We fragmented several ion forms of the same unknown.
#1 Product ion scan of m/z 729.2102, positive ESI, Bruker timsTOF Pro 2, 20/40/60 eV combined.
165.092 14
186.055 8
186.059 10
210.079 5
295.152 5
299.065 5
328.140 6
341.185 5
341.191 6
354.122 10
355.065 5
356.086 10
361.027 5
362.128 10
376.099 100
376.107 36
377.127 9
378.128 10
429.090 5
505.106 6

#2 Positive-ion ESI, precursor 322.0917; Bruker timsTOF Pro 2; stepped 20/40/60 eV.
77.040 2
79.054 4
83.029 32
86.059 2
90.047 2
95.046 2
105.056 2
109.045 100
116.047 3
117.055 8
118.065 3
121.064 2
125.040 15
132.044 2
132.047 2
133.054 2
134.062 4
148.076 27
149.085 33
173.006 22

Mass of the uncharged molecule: 353.1105 from 729.2102 as [2M+Na]+; 353.1106 from 322.0917 as [M+H-CH3OH]+.
1. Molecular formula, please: C17H20FNO4S
2. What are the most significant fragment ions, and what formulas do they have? from the [M+H-CH3OH]+ precursor, 148.076 C9H10NO+; 118.065 C8H8N+; 109.045 C7H6F+; 79.054 C6H7+
3. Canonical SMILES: c1(S(=O)(=O)NC(COC)c2cccc(OC)c2)cccc(C)c1F
